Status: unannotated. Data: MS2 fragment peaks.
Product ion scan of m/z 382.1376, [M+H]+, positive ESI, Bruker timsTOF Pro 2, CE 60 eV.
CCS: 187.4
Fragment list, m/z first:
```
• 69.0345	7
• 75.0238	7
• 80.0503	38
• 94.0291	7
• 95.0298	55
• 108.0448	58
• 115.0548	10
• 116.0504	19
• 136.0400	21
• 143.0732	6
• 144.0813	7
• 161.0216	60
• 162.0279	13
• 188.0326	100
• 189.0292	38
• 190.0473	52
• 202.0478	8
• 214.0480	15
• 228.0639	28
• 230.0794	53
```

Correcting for [M+H]+, the parent compound comes out at 382.1376 - 1.0073 = 381.1303 Da.
Accurate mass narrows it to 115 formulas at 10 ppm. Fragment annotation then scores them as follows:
C19H22F2NO3P -0.6 ppm, 100%
C18H18F3N3O3 +0.8 ppm, 100%
C13H16FN9O4 -1.6 ppm, 100%
Fragments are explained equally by C18H18F3N3O3 and C13H16FN9O4; identified formula C18H18F3N3O3 (+0.8 ppm, RDBE 10).
Main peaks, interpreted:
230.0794 C11H11F3NO+, loss of C7H8N2O2
190.0473 C8H7F3NO+, loss of C10H12N2O2
188.0326 C8H5F3NO+, loss of C10H14N2O2
161.0216 C7H4F3O+, loss of C11H15N3O2
108.0448 C6H6NO+, loss of C12H13F3N2O2
Fragments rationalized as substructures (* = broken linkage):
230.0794 *C1CCN(c2cccc(OC(F)(F)F)c2)C1
161.0216 *c1cccc(OC(F)(F)F)c1
108.0448 *c1ncoc1C1CC1
Candidate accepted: O=C(NC1CCN(c2cccc(OC(F)(F)F)c2)C1)c1ncoc1C1CC1, C18H18F3N3O3.
